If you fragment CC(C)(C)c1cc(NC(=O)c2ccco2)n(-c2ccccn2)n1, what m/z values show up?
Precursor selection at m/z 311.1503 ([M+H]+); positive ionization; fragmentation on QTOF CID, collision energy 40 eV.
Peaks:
(78.035, 3)|(95.013, 100)|(144.056, 6)|(160.052, 7)|(187.063, 4)|(216.114, 58)|(237.078, 5)|(243.125, 4)|(293.141, 5)
CCS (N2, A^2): 176.2
